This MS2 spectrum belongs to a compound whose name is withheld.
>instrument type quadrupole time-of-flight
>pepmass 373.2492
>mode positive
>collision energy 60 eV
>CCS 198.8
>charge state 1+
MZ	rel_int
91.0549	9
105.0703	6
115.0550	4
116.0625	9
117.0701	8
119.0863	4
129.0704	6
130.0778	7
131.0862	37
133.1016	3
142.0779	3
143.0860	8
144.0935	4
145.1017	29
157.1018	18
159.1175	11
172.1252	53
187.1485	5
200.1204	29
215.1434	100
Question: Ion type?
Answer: [M+H]+
Question: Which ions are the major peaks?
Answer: 215.1434 C15H19O+, 172.1252 C13H16+, 131.0862 C10H11+
Question: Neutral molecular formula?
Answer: C22H32N2O3
Question: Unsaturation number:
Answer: 8
Question: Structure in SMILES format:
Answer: CC(=O)NCC1CN(C(=O)c2ccc3c(c2)C(C)(C)CCC3(C)C)CCO1
